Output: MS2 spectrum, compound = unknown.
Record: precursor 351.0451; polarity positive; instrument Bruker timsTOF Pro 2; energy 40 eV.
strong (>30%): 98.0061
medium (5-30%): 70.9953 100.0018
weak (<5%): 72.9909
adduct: [M+H]+
formula: C13H13F3N2O2S2
smiles: Cc1ccc(S(=O)(=O)N(C)Cc2cscn2)cc1C(F)(F)F
name: N,4-dimethyl-N-[(1,3-thiazol-4-yl)methyl]-3-(trifluoromethyl)benzene-1-sulfonamide
